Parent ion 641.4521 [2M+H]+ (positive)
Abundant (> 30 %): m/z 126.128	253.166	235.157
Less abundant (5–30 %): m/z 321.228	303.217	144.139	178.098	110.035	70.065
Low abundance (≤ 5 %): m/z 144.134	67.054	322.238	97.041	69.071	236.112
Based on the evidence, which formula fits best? C17H28N4O2. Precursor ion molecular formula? C34H57N8O4+. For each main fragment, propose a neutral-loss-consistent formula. 321.228 C17H29N4O2+, 303.217 C17H27N4O+, 253.166 C12H21N4O2+, 235.157 C12H19N4O+, 178.098 C9H12N3O+, 144.139 C8H18NO+, 126.128 C8H16N+, 110.035 C4H4N3O+. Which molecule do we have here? N-[1-(1-cyclopropylethyl)-1H-pyrazol-4-yl]-2,2,6,6-tetramethylmorpholine-4-carboxamide. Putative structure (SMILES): CC(C1CC1)n1cc(NC(=O)N2CC(C)(C)OC(C)(C)C2)cn1. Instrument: Bruker timsTOF Pro 2. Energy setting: 60 eV. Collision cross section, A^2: 269.9.
